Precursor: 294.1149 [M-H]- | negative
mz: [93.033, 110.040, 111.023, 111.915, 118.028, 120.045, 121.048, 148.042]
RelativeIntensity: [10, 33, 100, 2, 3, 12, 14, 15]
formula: C15H18FNO4
fragments: 120.045 C7H6NO-; 93.033 C6H5O-
smiles: O=C(COc1ccccc1F)NC1CCC(C(=O)O)CC1
name: 4-[2-(2-fluorophenoxy)acetamido]cyclohexane-1-carboxylic acid
instrument: Bruker timsTOF Pro 2
collision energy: 40 eV
ccs: 176.8
